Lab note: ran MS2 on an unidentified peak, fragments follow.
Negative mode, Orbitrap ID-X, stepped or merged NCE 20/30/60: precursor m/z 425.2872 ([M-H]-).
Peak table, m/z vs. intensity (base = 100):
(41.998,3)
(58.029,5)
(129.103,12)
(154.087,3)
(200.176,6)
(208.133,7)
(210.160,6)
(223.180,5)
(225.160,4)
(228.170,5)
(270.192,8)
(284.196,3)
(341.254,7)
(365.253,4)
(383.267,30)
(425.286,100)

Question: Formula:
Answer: C20H38N6O4
Question: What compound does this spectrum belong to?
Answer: Leupeptin
Question: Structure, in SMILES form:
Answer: CC(=O)NC(CC(C)C)C(=O)NC(CC(C)C)C(=O)NC(C=O)CCCN=C(N)N
